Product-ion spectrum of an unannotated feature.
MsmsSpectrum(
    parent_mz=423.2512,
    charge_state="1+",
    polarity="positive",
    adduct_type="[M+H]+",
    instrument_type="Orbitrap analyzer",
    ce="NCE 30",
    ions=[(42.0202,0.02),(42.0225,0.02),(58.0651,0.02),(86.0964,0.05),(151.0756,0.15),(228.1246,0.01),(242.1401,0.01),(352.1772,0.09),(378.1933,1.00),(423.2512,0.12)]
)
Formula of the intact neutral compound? C23H30N6O2. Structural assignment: COc1ccc(Cc2nc3c4c(C)c(C)n(CCCN(C)C)c4ncn3n2)cc1OC.
